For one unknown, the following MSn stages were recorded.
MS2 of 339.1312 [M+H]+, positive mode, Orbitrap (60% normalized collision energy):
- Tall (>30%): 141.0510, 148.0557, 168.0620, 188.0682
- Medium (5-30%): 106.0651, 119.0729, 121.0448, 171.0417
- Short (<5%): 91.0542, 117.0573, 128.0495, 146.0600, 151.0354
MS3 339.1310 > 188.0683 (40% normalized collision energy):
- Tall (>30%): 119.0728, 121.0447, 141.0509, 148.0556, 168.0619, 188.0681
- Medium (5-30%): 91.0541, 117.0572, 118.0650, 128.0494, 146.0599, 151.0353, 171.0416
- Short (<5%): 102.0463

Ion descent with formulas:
C17H18F3N2O2+ -(C8H9NO2)-> C9H9F3N+
{"formula": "C17H17F3N2O2", "smiles": "Cc1ccc(NC(=O)NCC(O)c2ccc(C(F)(F)F)cc2)cc1"}
